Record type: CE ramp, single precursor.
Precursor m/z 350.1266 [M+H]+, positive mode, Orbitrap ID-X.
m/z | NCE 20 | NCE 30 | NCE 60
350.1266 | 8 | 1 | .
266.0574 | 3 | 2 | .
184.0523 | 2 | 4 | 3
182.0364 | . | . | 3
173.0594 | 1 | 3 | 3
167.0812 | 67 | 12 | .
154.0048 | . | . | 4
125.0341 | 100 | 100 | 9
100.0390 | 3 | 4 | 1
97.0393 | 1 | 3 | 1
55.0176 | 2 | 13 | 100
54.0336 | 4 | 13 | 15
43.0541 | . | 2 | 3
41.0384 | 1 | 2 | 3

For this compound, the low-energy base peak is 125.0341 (C5H5N2O2+) and the high-energy base peak is 55.0176 (C3H3O+).
{"formula": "C17H20ClN3O3", "smiles": "CC1CN(C(=O)CCc2nc(C(C)C)no2)c2cccc(Cl)c2O1", "name": "1-(8-chloro-2-methyl-3,4-dihydro-2H-1,4-benzoxazin-4-yl)-3-[3-(propan-2-yl)-1,2,4-oxadiazol-5-yl]propan-1-one"}
